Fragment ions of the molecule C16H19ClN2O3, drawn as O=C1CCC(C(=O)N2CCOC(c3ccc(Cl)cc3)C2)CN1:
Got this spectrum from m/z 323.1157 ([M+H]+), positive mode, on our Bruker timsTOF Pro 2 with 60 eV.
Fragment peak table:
strong (>30%): 103.055 [C8H7+] 119.073 [C8H9N+] 125.016 [C7H6Cl+] 128.062 [C10H8+] 130.065 [C9H8N+] 144.081 [C10H10N+] 153.034
medium (5-30%): 98.061 [C5H8NO+] 99.044 [C5H7O2+] 115.055 [C9H7+] 116.062 [C9H8+] 117.057 [C8H7N+] 118.064 [C8H8N+] 127.054 [C10H7+] 129.070 [C10H9+] 139.032 [C8H8Cl+] 145.088 [C10H11N+] 151.019 180.058 [C10H11ClN+] 198.068 [C10H13ClNO+]
CCS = 180.4
